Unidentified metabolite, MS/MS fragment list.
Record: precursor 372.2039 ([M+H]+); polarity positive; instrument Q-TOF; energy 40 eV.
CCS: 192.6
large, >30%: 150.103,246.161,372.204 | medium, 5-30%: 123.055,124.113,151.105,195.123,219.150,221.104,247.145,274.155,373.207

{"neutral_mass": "371.1957", "precursor_ion": "C19H26N5O3+", "fragments": "274.155 C15H20N3O2+; 247.145 C14H19N2O2+; 246.161 C14H20N3O+; 221.104 C10H13N4O2+; 219.150 C13H19N2O+; 150.103 C8H12N3+; 124.113 C8H14N+; 123.055 C6H7N2O+", "formula": "C19H25N5O3", "rdbe": "10", "smiles": "Cn1nccc1N1CCCC(N2C(=O)C3CC4CCCCC4N3C2=O)C1=O", "name": "2-[1-(1-methyl-1H-pyrazol-5-yl)-2-oxopiperidin-3-yl]-decahydro-1H-imidazo[1,5-a]indole-1,3-dione"}
